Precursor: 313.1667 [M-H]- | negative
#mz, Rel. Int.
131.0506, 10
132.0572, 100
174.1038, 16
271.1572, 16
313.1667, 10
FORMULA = C17H22N4O2
PRECURSOR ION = C17H21N4O2-
SMILES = CCCn1c(NC(=O)C2CCN(C(C)=O)C2)nc2ccccc21
INSTRUMENT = Bruker timsTOF Pro 2
COLLISION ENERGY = 40 eV
CCS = 189.6
